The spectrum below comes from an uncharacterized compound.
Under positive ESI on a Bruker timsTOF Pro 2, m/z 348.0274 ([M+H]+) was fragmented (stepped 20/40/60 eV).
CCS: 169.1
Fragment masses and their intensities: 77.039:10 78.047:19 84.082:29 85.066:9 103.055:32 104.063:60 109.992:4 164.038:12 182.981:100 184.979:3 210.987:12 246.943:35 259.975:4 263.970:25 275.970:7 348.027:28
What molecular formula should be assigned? C13H18BrNO3S
Proposed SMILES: O=S(=O)(NCC1CCCO1)c1cc(C)c(Br)cc1C
